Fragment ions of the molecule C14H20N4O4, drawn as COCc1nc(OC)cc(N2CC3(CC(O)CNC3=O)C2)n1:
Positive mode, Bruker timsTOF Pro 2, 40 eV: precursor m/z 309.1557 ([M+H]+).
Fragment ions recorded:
large (over 30%) | 182.0931 / 150.0668
medium (5 to 30%) | 128.0713 / 135.0434 / 309.1564 / 110.0605 / 155.0822
